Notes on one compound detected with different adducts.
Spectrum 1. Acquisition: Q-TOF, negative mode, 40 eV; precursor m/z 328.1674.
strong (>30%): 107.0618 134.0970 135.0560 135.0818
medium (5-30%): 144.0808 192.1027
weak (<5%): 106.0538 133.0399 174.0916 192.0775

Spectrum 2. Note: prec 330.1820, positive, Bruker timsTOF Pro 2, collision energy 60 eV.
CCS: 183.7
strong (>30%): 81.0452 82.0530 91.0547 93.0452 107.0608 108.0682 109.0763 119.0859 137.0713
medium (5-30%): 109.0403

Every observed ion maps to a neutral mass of 329.1747 from 328.1674 as [M-H]-; 329.1747 from 330.1820 as [M+H]+.
Formula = C18H23N3O3
Fragments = from the [M-H]- precursor, 192.1027 C11H14NO2-; 135.0818 C9H11O-; 135.0560 C7H7N2O-; 134.0970 C9H12N-; 107.0618 C6H7N2-
Name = N-[3-(1H-imidazol-2-yl)oxolan-3-yl]-2-(2,4,6-trimethylphenoxy)acetamide
Smiles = Cc1cc(C)c(OCC(=O)NC2(c3ncc[nH]3)CCOC2)c(C)c1
